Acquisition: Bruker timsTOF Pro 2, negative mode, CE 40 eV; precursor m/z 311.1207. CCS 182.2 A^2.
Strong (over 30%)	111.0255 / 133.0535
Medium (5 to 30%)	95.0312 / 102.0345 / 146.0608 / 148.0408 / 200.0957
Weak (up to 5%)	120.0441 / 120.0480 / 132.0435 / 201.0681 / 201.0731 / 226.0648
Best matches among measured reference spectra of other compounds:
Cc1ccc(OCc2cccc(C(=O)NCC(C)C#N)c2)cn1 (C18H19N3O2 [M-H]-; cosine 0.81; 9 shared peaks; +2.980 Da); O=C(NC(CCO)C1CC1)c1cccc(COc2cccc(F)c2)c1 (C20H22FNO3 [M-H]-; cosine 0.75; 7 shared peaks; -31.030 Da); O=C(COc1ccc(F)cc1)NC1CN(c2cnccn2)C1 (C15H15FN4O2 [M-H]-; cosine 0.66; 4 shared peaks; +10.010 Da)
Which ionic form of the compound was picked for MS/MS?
[M-H]-
Calc. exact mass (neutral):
312.1274
State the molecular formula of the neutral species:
C18H17FN2O2
Can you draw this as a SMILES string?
CC(C#N)CNC(=O)c1cccc(COc2cccc(F)c2)c1
